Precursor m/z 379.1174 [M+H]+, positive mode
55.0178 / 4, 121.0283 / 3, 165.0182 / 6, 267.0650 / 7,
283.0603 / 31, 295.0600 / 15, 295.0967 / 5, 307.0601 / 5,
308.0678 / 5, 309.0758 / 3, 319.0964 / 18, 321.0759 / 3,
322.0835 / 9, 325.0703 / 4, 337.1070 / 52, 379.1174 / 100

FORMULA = C22H18O6
CLASS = Phenylpropanoids and polyketides > Isoflavonoids
NAME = Alpinumisoflavone acetate
SMILES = CC(=O)Oc1ccc(-c2coc3cc4c(c(O)c3c2=O)C=CC(C)(C)O4)cc1
INSTRUMENT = Orbitrap ID-X, MSn scans merged into one pseudo-MS2
COLLISION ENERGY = merged NCE 20/40/45/60
